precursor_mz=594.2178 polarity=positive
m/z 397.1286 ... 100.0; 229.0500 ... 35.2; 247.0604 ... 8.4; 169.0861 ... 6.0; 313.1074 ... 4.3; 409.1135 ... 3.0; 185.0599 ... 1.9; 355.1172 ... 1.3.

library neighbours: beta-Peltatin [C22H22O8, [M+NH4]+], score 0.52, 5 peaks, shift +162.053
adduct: [M+NH4]+
neutral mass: 576.1843
candidate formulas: C28H32O13 (-0.5 ppm), C36H25ClN6 (+1.8 ppm), C19H32Cl2F6N6O3 (+3.9 ppm), C22H34F2O15 (-4.5 ppm), C16H33ClF4N8O6S (-5.0 ppm); 369 CHNOPSFCl formulas within 5 ppm
formula: C28H32O13
class: Podophyllotoxins
np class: Shikimates and Phenylpropanoids / Lignans / Arylnaphthalene and aryltetralin lignans
name: Podophyllotoxin 4-O-glucoside
smiles: COc1cc(C2c3cc4c(cc3C(OC3OC(CO)C(O)C(O)C3O)C3COC(=O)C23)OCO4)cc(OC)c1OC
instrument: Orbitrap ID-X
collision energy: NCE 20%
